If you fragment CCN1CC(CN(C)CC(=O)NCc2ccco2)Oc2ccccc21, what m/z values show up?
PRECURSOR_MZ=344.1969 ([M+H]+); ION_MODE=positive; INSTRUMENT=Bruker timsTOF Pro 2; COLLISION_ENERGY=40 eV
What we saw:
low (0-5%): 93.0341 / 119.0738 / 146.0612 / 147.0685
mid (5-30%): 120.0451 / 134.0605 / 150.0918 / 160.0767 / 174.0921 / 175.0997
high (30-100%): 81.0339 / 84.0811 / 148.0764 / 176.1074
